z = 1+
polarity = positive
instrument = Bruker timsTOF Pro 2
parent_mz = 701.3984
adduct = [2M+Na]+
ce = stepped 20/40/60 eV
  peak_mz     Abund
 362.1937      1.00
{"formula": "C19H25N5O", "smiles": "Cc1nnc2n1CCN(C(C(=O)N1CCCCC1)c1ccccc1)C2"}
